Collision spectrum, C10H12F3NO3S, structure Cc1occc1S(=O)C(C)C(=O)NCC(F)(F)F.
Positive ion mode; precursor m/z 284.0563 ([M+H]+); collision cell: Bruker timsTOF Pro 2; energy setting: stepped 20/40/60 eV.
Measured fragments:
77.006=33  79.023=14  81.034=10  82.042=6  85.012=6  97.029=18  106.011=19  107.055=4  113.007=70  126.017=17  126.054=6  129.001=32  134.042=10  145.989=9  154.048=24  155.056=100  158.025=9  186.021=35  202.015=32  214.051=5
